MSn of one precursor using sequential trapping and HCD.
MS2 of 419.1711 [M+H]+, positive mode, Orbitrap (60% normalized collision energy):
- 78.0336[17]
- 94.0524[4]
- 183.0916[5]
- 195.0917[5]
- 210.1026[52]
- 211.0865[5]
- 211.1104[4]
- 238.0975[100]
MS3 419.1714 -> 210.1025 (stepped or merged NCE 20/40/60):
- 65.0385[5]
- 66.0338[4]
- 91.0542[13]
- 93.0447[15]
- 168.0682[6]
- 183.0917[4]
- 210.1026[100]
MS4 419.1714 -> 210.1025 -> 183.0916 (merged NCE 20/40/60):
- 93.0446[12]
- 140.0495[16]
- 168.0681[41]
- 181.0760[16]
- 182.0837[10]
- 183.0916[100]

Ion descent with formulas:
C23H23N4O4+ -(C10H11NO4)-> C13H12N3+ -(CHN)-> C12H11N2+
Q: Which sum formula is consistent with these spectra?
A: C23H22N4O4
Q: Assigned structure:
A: c1cc(C)ccc1-n1c(=O)n(CC(=O)Nc2cc(OC)ccc2OC)c2cccnc21
Q: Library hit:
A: N-(2,5-DIMETHOXYPHENYL)-2-[3-(4-METHYLPHENYL)-2-OXO-1H,2H,3H-IMIDAZO[4,5-B]PYRIDIN-1-YL]ACETAMIDE
